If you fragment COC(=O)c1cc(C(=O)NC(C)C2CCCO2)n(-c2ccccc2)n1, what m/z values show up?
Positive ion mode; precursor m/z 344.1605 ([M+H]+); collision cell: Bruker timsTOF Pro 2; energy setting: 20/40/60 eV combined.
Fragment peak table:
mz: [77.0390, 89.0392, 99.0814, 116.0503, 142.0534, 157.0771, 171.0563, 197.0355, 199.0512, 214.0621, 215.0519, 229.0616, 246.0882, 312.1354, 330.1461, 344.1610]
abundance: [3, 4, 6, 16, 12, 2, 36, 12, 3, 14, 4, 40, 7, 100, 7, 39]
Ion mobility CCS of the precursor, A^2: 183.6
